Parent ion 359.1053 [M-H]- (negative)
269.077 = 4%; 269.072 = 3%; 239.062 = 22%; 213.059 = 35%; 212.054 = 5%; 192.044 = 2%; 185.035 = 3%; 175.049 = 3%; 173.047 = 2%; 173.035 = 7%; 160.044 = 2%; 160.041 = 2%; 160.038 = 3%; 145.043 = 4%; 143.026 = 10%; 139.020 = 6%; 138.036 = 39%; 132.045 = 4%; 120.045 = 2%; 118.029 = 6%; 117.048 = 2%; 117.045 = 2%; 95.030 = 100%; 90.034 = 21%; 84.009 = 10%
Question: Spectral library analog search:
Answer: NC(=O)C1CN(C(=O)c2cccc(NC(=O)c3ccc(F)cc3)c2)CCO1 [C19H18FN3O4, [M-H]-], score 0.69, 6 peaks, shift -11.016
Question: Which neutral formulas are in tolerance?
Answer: C11H17FN8O3S (-0.7 ppm), C18H17FN2O5 (+1.2 ppm), C16H22F2N2OS2 (-4.4 ppm), C18H18ClFN4O (-7.6 ppm); 115 CHNOPSFCl formulas within 10 ppm
Question: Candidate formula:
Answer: C18H17FN2O5
Question: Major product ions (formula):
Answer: 239.062 C14H8FN2O-, 138.036 C7H5FNO-, 95.030 C6H4F-, 90.034 C6H4N-, 84.009 C3H2NO2-
Question: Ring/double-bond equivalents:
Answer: 11
Question: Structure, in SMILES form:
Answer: c1cc(F)ccc1C(=O)Nc1cccc(C(=O)NCC(O)C(=O)OC)c1
Question: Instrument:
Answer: Bruker timsTOF Pro 2
Question: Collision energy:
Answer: 60 eV
Question: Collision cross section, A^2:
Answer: 184.1
